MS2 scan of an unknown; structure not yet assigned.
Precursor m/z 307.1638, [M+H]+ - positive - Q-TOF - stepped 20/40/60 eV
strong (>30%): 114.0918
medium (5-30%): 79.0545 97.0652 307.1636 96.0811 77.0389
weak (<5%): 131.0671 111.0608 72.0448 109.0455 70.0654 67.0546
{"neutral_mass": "306.1555", "precursor_ion": "C14H22F3N2O2+", "fragments": "114.0918 C6H12NO+, 97.0652 C6H9O+, 79.0545 C6H7+", "formula": "C14H21F3N2O2", "rdbe": "4", "groups": "urea, trifluoromethyl", "smiles": "O=C(NC1CCCC(C(F)(F)F)C1)NC1CC2CCC1O2", "name": "3-{7-oxabicyclo[2.2.1]heptan-2-yl}-1-[3-(trifluoromethyl)cyclohexyl]urea"}
